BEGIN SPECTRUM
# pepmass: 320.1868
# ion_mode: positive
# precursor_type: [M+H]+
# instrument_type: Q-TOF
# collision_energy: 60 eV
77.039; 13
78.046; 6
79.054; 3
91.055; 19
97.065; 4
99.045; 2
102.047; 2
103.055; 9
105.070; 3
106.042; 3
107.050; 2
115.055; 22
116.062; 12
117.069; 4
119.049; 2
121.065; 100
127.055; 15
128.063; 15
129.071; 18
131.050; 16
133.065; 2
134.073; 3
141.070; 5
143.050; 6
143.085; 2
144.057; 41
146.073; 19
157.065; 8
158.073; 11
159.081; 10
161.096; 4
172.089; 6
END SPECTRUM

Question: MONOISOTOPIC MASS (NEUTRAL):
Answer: 319.1784
Question: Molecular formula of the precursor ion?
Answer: C18H26NO4+
Question: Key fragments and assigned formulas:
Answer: 146.073 C10H10O+; 144.057 C10H8O+; 121.065 C8H9O+; 115.055 C9H7+; 91.055 C7H7+
Question: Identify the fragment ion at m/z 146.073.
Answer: C10H10O+
Question: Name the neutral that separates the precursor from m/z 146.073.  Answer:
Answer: C8H16NO3
Question: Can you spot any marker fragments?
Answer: 77.039 = phenyl
Question: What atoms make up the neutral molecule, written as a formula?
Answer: C18H25NO4
Question: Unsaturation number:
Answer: 7
Question: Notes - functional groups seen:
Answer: amide; methoxy; benzene ring
Question: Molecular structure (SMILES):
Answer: C1CC(CNC(=O)C2CCOC2)(c2ccc(OC)cc2)CCO1
Question: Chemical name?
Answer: N-{[4-(4-methoxyphenyl)oxan-4-yl]methyl}oxolane-3-carboxamide
